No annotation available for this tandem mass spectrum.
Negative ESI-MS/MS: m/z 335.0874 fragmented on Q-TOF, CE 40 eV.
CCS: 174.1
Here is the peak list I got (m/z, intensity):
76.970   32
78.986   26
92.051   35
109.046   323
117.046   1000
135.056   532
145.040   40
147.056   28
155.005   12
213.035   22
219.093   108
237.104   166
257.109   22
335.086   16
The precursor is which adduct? [M-H]-
What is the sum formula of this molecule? C16H17FN2O3S
What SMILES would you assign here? CS(=O)(=O)Nc1ccccc1C(=O)NCCc1ccccc1F
